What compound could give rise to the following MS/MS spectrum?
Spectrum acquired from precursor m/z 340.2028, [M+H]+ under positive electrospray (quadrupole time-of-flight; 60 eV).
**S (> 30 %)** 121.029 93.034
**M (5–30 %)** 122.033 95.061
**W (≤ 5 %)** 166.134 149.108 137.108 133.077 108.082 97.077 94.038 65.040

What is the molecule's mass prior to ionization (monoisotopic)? 339.1947
Which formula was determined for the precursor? C20H26N3O2+
Write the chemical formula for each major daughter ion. 166.134 C9H16N3+; 149.108 C9H13N2+; 121.029 C7H5O2+; 95.061 C5H7N2+; 93.034 C6H5O+
Note: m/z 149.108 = C9H13N2+
What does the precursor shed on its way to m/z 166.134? C11H10O2
Determine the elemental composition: C20H25N3O2
Determine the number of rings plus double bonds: 10
Substructures: amide, benzene ring, pyrrolidine, pyrazole
What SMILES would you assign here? C1CC1COc1ccc(C(=O)N2CCC(Cc3cnn(C)c3)C2)cc1
